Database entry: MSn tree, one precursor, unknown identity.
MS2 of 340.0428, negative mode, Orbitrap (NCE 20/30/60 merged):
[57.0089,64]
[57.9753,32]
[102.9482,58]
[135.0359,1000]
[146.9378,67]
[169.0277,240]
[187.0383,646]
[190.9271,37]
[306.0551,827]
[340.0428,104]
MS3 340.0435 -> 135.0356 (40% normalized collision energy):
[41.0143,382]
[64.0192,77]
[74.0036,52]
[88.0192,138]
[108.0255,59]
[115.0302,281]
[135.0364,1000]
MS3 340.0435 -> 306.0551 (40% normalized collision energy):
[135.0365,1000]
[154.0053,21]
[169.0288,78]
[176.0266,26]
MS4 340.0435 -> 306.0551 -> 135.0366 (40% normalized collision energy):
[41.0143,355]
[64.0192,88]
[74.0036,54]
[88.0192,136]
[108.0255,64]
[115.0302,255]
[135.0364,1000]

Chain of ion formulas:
C13H12ClFN5OS- -(H2S)-> C13H10ClFN5O-
What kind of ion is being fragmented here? [M-H]-
Candidate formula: C13H13ClFN5OS
Top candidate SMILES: Cc1c(Cl)c(C(=O)NNC(=S)Nc2ccc(F)cc2)nn1C
What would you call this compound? 2-[(4-chloro-1,5-dimethyl-1H-pyrazol-3-yl)carbonyl]-N-(4-fluorophenyl)hydrazinecarbothioamide
